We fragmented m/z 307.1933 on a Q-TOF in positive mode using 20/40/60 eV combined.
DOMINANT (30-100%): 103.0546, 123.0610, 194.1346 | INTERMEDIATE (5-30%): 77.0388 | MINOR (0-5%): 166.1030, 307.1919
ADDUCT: [M+H]+
FORMULA: C16H23FN4O
SMILES: CCCN(CCc1cccc(F)c1)Cc1nc(N(C)C)no1
